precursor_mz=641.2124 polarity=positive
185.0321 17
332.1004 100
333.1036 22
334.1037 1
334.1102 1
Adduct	[2M+Na]+
Formula	C17H15N3O3
Fragments	332.1004 C17H15N3NaO3+
Smiles	O=C(NC(Cc1ccccc1)C(=O)O)c1n[nH]c2ccccc12
Instrument	Bruker timsTOF Pro 2
Collision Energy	20/40/60 eV combined
Ccs	238.4
